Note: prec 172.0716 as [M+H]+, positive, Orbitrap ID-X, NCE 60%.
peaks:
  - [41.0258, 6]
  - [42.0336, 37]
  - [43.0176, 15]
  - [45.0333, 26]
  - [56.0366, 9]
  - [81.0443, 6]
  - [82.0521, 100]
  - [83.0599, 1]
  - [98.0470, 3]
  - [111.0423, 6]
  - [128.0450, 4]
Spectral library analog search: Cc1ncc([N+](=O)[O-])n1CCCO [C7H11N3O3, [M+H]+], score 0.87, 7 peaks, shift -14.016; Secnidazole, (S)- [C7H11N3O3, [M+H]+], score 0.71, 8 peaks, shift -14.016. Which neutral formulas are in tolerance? C6H9N3O3 (-0.4 ppm), C4H11F2N3S (+0.9 ppm). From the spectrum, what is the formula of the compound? C6H9N3O3. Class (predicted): Azoles / Imidazoles. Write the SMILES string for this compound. n1cc([N+](=O)[O-])n(CCO)c1C. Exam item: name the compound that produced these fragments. metronidazole.
